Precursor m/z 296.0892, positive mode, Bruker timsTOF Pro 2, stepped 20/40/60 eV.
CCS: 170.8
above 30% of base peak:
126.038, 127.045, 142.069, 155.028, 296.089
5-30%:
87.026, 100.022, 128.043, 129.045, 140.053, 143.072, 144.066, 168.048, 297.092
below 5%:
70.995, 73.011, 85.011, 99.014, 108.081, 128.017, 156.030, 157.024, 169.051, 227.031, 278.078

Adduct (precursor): [M+H]+. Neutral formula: C13H17N3OS2. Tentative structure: c1(C)nc(NC(=O)c2sc(C(C)C)nc2C)sc1C.
